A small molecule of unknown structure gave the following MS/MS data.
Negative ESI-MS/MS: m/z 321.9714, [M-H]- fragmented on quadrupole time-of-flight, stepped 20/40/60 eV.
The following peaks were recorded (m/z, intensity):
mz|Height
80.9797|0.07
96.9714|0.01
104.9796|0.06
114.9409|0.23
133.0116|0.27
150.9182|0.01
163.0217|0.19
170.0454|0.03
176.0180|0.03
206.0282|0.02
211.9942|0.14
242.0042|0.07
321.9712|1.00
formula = C11H11Cl2NO4S
smiles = O=C(NC1(C(=O)O)CCOCC1)c1cc(Cl)sc1Cl
name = 4-(2,5-dichlorothiophene-3-amido)oxane-4-carboxylic acid
